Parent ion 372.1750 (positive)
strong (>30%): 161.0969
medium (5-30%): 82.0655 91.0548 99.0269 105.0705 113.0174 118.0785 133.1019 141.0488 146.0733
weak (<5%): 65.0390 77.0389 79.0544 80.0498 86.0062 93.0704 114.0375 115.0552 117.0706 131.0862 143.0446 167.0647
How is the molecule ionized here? [M+H]+. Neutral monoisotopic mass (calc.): 371.1667. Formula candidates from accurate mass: C16H28ClF2NO4 (+0.6 ppm), C25H22FNO (-2.2 ppm), C20H25N3O2S (+2.6 ppm), C10H20F3N9O3 (+9.7 ppm), C10H27ClN9O2P (-9.9 ppm); 69 CHNOPSFCl formulas within 10 ppm. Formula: C20H25N3O2S. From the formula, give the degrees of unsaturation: 10. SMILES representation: CC(NC(=O)c1ccc(C(C)(C)C)cc1)C(=O)Nc1nc(C2CC2)cs1. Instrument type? Bruker timsTOF Pro 2. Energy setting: 60 eV. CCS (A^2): 203.0.
